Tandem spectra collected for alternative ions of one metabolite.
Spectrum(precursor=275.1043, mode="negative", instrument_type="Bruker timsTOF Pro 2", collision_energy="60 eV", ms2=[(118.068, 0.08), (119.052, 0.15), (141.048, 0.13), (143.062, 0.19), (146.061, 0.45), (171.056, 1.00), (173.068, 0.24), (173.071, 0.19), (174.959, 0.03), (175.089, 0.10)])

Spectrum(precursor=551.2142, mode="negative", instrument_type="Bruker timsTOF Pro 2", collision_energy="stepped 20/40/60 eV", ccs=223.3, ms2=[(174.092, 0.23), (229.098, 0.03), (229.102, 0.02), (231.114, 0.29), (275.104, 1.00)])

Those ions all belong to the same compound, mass 276.1116 from 275.1043 as [M-H]-; 276.1107 from 551.2142 as [2M-H]-.
Formula: C14H16N2O4
Fragments: from the [M-H]- precursor, 175.089 C10H11N2O-, 143.062 C9H7N2-, 141.048 C9H5N2-, 119.052 C8H7O-, 118.068 C8H8N-
Smiles: CCC(=O)N1CCc2cc(C(=O)NCC(=O)O)ccc21
